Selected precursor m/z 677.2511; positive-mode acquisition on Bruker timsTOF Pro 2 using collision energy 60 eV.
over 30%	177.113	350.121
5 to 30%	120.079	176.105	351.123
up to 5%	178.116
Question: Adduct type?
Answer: [2M+Na]+
Question: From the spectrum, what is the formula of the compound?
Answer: C16H22FNO3S
Question: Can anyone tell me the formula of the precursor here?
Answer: C32H44F2N2NaO6S2+
Question: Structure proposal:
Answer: CC1CCN(C(=O)C(C)S(=O)(=O)Cc2cccc(F)c2)CC1
Question: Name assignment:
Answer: 2-[(3-fluorophenyl)methanesulfonyl]-1-(4-methylpiperidin-1-yl)propan-1-one
